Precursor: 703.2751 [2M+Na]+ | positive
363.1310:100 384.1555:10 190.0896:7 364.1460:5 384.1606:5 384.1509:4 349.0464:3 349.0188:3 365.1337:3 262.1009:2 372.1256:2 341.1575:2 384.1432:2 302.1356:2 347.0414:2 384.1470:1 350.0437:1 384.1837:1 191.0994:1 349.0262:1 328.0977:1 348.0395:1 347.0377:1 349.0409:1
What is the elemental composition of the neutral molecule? C19H20N2O4
Major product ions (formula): 363.1310 C19H20N2NaO4+
Functional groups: amide; methoxy; benzene ring
Propose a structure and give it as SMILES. C=CCc1cc(OC)ccc1OCC(=O)Nc1ccc(C(N)=O)cc1
MS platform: Bruker timsTOF Pro 2
Collision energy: 20/40/60 eV combined
Collision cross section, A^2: 266.5
